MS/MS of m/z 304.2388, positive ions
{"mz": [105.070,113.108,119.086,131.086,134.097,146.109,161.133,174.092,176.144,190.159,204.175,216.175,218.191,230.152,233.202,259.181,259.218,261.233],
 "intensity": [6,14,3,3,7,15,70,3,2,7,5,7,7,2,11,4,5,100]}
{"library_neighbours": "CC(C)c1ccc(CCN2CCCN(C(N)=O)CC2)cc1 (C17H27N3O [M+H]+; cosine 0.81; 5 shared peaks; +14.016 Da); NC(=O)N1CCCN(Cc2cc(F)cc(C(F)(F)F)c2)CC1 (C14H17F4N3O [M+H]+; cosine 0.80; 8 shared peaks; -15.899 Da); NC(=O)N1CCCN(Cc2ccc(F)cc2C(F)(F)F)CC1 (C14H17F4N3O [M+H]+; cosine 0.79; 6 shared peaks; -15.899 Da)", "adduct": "[M+H]+", "candidate_formulas": "C18H29N3O (+1.5 ppm), C16H34NO2P (-3.9 ppm), C11H26FN9 (+6.6 ppm), C15H33N3OS (-9.6 ppm); 6 CHNOPSFCl formulas within 10 ppm", "formula": "C18H29N3O", "fragments": "261.233 C17H29N2+; 233.202 C15H25N2+; 218.191 C15H24N+; 216.175 C15H22N+; 161.133 C12H17+; 146.109 C11H14+; 134.097 C9H12N+; 113.108 C6H13N2+", "groups": "tertiary amine, urea, benzene ring", "smiles": "CC(C)(C)c1ccc(CCN2CCCN(C(N)=O)CC2)cc1", "instrument": "Bruker timsTOF Pro 2", "collision_energy": "40 eV", "ccs": "172.9"}
